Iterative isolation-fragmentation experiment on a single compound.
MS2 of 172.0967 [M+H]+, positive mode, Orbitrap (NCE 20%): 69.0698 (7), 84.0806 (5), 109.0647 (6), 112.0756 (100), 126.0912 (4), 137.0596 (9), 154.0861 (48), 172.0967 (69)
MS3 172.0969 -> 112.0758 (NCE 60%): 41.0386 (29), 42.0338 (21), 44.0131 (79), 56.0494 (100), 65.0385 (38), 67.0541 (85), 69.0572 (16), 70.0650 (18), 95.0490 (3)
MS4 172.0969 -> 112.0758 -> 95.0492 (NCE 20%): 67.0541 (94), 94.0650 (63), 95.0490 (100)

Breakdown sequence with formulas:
C8H14NO3+ -(C2H4O2)-> C6H10NO+ -(H3N)-> C6H7O+
1. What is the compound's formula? C8H13NO3
2. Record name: 2-(7-oxoazepan-2-yl)acetic acid
3. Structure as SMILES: O=C(O)CC1CCCCC(=O)N1
